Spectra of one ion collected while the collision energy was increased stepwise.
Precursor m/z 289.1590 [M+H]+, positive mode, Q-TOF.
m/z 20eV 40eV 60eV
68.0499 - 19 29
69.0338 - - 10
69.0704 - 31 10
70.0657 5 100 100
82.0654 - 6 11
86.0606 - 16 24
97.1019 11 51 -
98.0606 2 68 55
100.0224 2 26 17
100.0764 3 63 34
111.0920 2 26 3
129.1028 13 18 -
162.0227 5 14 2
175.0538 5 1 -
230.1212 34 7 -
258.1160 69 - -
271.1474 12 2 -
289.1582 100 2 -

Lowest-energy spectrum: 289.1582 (C13H25N2O3S+) on top. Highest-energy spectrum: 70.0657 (C4H8N+) on top.
Write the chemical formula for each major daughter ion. 271.1474 C13H23N2O2S+; 258.1160 C12H20NO3S+; 230.1212 C11H20NO2S+; 162.0227 C5H8NO3S+; 129.1028 C6H13N2O+; 111.0920 C6H11N2+; 100.0764 C5H10NO+; 100.0224 C4H6NS+
Provide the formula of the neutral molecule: C13H24N2O3S
Report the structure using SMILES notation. CNC(=O)C1CCN(S(=O)(=O)CCC2CCCC2)C1
